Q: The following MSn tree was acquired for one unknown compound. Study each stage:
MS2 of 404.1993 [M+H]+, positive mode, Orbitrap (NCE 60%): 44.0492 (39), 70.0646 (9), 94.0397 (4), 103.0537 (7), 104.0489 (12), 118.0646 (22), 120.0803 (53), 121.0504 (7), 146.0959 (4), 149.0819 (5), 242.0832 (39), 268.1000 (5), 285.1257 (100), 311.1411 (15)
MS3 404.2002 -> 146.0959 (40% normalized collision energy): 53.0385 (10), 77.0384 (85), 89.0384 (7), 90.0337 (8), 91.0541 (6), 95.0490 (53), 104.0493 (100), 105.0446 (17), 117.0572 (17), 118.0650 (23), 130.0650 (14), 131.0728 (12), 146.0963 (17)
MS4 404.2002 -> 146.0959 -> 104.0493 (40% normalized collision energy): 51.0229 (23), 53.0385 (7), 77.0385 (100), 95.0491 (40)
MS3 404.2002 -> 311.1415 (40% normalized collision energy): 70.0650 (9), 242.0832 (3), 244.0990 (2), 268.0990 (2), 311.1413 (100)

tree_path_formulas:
C22H23FN7+ -(C12H11FN6)-> C10H12N+ -(C3H6)-> C7H6N+
C22H23FN7+ -(C6H7N)-> C16H16FN6+
State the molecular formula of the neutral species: C22H22FN7. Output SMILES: Cn1ncc2c(N3CCN(c4ccccc4)CC3)nc(Nc3cccc(F)c3)nc21.
